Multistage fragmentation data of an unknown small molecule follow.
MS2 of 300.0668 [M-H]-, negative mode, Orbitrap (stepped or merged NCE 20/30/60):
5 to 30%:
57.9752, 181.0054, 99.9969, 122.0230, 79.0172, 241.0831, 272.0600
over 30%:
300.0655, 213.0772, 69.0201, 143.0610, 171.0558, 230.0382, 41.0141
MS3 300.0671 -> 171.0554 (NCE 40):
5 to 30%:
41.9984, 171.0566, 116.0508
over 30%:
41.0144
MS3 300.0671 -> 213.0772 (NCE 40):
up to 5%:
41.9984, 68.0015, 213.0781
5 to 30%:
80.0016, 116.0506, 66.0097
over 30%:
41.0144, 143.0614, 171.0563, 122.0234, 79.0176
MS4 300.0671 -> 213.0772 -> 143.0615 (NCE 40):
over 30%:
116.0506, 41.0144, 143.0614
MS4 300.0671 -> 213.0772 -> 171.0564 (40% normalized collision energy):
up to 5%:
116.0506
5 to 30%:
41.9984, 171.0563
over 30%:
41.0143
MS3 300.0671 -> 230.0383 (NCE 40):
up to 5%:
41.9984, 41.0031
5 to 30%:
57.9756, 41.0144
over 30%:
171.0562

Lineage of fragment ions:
C12H10N7OS- -(CH2N4)-> C11H8N3OS-
From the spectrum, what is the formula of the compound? C12H11N7OS. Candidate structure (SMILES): O=C(Nc1nncs1)C(Cc1ccccc1)n1cnnn1.
